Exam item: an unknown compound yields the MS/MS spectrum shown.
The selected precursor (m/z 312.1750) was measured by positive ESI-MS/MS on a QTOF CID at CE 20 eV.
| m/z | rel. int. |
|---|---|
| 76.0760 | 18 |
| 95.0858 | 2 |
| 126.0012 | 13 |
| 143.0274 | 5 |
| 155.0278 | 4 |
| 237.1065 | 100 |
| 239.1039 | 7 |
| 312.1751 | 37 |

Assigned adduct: [M+H]+. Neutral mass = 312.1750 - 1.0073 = 311.1677 Da.
Neutral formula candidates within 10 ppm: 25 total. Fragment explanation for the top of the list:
C15H25N3O2S +3.1 ppm, 95%
C14H27ClFNO3 +4.4 ppm, 85%
C10H26ClN7S +5.9 ppm, 69%
C8H22FN9OS +8.1 ppm, 84%
No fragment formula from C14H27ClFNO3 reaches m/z 126.0012, yet C15H25N3O2S explains it as C5H4NOS+.
Since C15H25N3O2S explains more fragment intensity than any rival, it was chosen (+3.1 ppm, RDBE 5).
Identify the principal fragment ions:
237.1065 C12H17N2OS+, loss of C3H9NO
155.0278 C6H7N2OS+, loss of C9H19NO
143.0274 C5H7N2OS+, loss of C10H19NO
126.0012 C5H4NOS+, loss of C10H22N2O
76.0760 C3H10NO+, loss of C12H16N2OS
The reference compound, Cc1nscc1C(=O)NCC1(N(C)CCO)CCCCC1, has the formula C15H25N3O2S.
